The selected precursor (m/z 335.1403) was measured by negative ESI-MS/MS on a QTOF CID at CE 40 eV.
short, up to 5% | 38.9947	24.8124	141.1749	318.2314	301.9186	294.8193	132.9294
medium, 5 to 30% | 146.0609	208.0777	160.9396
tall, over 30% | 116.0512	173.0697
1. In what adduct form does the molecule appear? [M-H]-
2. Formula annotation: C20H20N2O3
3. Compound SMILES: COc1cccc(C2CC(O)CN2C(=O)c2cccc3cc[nH]c23)c1
